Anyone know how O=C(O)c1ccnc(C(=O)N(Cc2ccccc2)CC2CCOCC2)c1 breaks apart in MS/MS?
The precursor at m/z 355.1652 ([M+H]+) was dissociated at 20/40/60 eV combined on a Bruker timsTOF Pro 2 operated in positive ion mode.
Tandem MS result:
91.055:100[C7H7+] 143.084:2[C11H11+] 154.066:2[C11H8N+] 167.074:9[C12H9N+] 168.081:12[C12H10N+] 176.119:3[C12H16O+] 182.060:4 197.071:3[C12H9N2O+] 223.087:3[C14H11N2O+] 309.160:9[C19H21N2O2+] 355.167:27[C20H23N2O4+]
CCS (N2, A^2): 189.8
